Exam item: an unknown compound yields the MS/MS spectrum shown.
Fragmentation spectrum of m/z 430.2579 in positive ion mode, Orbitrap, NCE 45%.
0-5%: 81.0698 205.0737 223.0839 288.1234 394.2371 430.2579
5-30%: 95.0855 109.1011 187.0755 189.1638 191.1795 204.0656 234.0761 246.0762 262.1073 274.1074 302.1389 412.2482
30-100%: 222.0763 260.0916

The [M+H]+ assignment implies a neutral mass of 430.2579 - 1.0073 = 429.2506 Da.
5 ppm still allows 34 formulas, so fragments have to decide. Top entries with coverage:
C20H36ClN5O3 -0.1 ppm, 78%
C23H37F2NO2S -1.6 ppm, 96%
C25H35NO5 -2.1 ppm, 99%
C25H35NO5 accounts for the largest share of fragment intensity and is selected (-2.1 ppm, RDBE 9).
Observed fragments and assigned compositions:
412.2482 C25H34NO4+, loss of water (H2O)
262.1073 C14H16NO4+, loss of C11H20O
260.0916 C14H14NO4+, loss of C11H22O
222.0763 C11H12NO4+, loss of C14H24O
187.0755 C12H11O2+, loss of C13H25NO3
Substructures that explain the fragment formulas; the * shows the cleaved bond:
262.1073 *C(C)C1(*)Cc2c(O)cc3c(c2O1)CN(CCO)C3=O
260.0916 *C(C)C1(*)Cc2c(O)cc3c(c2O1)CN(CCO)C3=O
222.0763 *Cc1c(O)cc2c(c1O*)CN(CCO)C2=O
Assign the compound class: Organoheterocyclic compounds > Isoindoles and derivatives > Isoindolines
State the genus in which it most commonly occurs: Stachybotrys
Identified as Stachybotramide (C25H35NO5); SMILES: CC1CCC2C(C)(C)C(O)CCC2(C)C12Cc1c(O)cc3c(c1O2)CN(CCO)C3=O
